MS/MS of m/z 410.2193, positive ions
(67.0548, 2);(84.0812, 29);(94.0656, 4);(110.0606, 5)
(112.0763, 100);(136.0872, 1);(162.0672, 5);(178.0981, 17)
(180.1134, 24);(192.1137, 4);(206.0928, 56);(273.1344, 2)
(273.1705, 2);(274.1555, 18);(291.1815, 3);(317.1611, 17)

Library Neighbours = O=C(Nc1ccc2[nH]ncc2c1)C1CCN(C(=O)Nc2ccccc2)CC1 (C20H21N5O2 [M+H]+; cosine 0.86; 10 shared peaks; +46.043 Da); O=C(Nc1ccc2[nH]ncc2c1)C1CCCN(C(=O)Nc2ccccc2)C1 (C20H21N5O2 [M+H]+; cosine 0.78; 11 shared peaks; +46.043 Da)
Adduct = [M+H]+
Formula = C22H27N5O3
Diagnostic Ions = 84.0812 = tetrahydropyridinium (piperidine type)
Groups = amide; urea; benzene ring; pyridine; piperidine; morpholine
Smiles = O=C(Nc1ccc(N2CCOCC2)nc1)C1CCN(C(=O)Nc2ccccc2)CC1
Instrument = Bruker timsTOF Pro 2
Collision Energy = 40 eV
Ccs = 190.7
